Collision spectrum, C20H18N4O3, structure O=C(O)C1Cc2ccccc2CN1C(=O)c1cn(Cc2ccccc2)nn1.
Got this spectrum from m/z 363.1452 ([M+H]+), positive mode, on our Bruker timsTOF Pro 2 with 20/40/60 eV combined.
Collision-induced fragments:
# 30-100%
91.054 [C7H7+] 317.140 [C19H17N4O+]
# 5-30%
130.066 [C9H8N+] 160.076 [C10H10NO+] 132.081 [C9H10N+] 176.071 [C10H10NO2+] 363.145 [C20H19N4O3+] 186.067 [C10H8N3O+]
# 0-5%
261.140 103.055 [C8H7+] 158.060 [C10H8NO+]
CCS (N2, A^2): 186.9
